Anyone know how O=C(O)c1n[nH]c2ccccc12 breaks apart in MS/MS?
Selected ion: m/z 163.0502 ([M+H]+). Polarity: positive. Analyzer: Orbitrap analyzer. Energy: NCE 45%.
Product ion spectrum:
163.050 999 C8H7N2O2+
90.033 889
145.039 719 C8H5N2O+
117.044 522 C7H5N2+
89.038 309
81.033 193
135.055 158 C7H7N2O+
108.044 52
63.023 51
80.049 24
